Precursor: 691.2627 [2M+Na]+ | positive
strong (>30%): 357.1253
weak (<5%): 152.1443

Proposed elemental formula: C17H22N2O3S
Assign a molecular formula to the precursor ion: C34H44N4NaO6S2+
Top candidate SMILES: O=S(=O)(Cc1noc2ccccc12)N1CCCC1C1CCCC1
Instrument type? Bruker timsTOF Pro 2
Collision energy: 60 eV
Collision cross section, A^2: 257.5
